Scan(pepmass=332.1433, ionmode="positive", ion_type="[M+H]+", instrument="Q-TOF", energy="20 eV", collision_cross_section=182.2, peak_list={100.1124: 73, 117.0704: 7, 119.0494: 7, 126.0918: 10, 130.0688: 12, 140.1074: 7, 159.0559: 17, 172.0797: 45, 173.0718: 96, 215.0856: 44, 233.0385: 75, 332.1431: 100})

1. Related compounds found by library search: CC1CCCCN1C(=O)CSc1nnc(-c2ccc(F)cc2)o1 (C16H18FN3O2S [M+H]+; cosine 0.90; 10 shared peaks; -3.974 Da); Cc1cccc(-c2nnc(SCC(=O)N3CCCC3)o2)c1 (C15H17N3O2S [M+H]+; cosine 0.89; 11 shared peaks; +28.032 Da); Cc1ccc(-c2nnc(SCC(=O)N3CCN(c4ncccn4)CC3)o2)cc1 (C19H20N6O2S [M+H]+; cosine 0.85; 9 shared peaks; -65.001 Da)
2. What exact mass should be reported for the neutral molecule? 331.1354
3. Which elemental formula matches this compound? C17H21N3O2S
4. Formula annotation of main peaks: 233.0385 C11H9N2O2S+; 172.0797 C8H14NOS+; 100.1124 C6H14N+
5. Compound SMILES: Cc1ccccc1-c1nnc(SCC(=O)N2CCC(C)CC2)o1
